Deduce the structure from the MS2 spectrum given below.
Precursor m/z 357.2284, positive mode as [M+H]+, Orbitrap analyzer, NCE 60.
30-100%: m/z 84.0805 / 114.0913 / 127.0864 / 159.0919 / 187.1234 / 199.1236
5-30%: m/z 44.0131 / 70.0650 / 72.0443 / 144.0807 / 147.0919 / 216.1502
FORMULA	C20H28N4O2
SMILES	CCNC(=O)CCCC(=O)N1CCCC(c2nc3ccc(C)cc3[nH]2)C1
NAME	N-ethyl-5-[3-(5-methyl-1H-1,3-benzodiazol-2-yl)piperidin-1-yl]-5-oxopentanamide
